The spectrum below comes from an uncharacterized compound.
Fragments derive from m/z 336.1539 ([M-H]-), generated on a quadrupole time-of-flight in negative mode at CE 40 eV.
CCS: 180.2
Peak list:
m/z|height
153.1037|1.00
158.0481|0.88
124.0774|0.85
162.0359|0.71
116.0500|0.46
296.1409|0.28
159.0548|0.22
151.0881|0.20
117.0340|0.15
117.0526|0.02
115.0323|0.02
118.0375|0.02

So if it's [M-H]-, the molecule itself is 336.1539 + 1.0073 = 337.1612 Da.
How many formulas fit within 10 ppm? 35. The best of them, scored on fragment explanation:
C17H21F2N3O2 +2.9 ppm, 94%
C17H24FN3OS -3.7 ppm, 93%
C20H20FN3O +6.3 ppm, 93%
C16H23N3O5 -7.7 ppm, 85%
Fragment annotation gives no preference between C17H21F2N3O2 and C20H20FN3O; C17H21F2N3O2 is the formula (+2.9 ppm, RDBE 8).
Diagnostic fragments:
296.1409 C17H18N3O2-, loss of F2H2
162.0359 C9H5FNO-, loss of C8H15FN2O
158.0481 C9H6N2O-, loss of C8H14F2NO
153.1037 C8H13N2O-, loss of C9H7F2NO
116.0500 C8H6N-, loss of C9H14F2N2O2
Suggested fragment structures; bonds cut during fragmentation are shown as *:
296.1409 *C(*)C(NC(=O)N1CCCC2C(=O)N(C)CC21)c1ccccc1
153.1037 *N1CCCC2C(=O)N(C)CC21
It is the C17H21F2N3O2 compound drawn as CN1CC2C(CCCN2C(=O)NC(c2ccccc2)C(F)F)C1=O.
